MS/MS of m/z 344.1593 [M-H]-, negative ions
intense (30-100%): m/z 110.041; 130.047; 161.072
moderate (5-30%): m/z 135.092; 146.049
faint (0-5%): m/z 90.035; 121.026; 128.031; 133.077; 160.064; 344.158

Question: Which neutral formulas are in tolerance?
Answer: C16H22F3N3O2 (+0.5 ppm), C17H26F2NO2P (-1.0 ppm), C15H27ClF3NO2 (-4.8 ppm), C18H23N3O4 (-6.6 ppm); 45 CHNOPSFCl formulas within 10 ppm
Question: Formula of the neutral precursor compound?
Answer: C16H22F3N3O2
Question: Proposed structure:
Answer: C(F)(F)(F)C1(OC)CCN(C(=O)Nc2c(C)cc(C)nc2C)CC1
Question: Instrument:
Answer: Bruker timsTOF Pro 2
Question: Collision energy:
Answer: 40 eV
Question: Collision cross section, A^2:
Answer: 179.2
